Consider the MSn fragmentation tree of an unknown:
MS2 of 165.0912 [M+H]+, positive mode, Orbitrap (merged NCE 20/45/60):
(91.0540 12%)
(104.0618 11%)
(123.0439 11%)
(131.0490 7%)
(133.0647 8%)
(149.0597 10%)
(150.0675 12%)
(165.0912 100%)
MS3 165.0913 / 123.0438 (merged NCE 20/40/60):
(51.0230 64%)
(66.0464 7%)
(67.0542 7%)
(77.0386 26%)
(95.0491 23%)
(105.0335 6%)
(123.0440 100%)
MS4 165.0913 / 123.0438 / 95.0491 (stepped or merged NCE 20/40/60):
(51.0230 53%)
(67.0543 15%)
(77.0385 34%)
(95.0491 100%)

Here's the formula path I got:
C10H13O2+, minus C3H6 gives C7H7O2+, minus CO gives C6H7O+
1. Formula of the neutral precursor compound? C10H12O2
2. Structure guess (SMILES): CC(C)c1cccc(O)c(=O)c1
3. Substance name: hinokitiol
